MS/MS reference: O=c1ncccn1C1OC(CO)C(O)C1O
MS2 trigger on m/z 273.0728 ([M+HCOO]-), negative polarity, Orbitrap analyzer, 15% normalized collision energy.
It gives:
#1 44.9977=100.0
#2 95.0247=79.0
#3 227.0669=21.8
#4 273.0723=7.6
